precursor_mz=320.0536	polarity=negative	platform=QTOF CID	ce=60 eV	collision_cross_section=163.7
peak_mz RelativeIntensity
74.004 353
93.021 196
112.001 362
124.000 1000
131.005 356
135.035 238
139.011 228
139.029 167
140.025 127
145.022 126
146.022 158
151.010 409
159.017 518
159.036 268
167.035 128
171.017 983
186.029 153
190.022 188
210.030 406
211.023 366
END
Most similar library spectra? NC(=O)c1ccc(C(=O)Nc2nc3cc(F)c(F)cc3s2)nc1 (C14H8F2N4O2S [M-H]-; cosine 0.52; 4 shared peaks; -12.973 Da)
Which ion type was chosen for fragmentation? [M-H]-
Neutral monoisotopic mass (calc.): 321.0604
Which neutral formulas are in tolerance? C11H11ClF3N5O (+1.4 ppm), C11H16FN3O3S2 (-2.6 ppm), C18H11NO5 (-8.9 ppm), C10H13ClFN5O4 (-9.8 ppm), C17H8F5N (+9.9 ppm); 76 CHNOPSFCl formulas within 10 ppm
Which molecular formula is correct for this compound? C11H11ClF3N5O
For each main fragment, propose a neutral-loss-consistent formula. 171.017 C7H2F3N2-; 159.017 C6H2F3N2-; 146.022 C6H3F3N-; 139.011 C6HF2N2-; 74.004 C5N-
What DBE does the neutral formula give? 7
Structural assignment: Cn1cnnc1C(CO)Nc1ncc(C(F)(F)F)cc1Cl
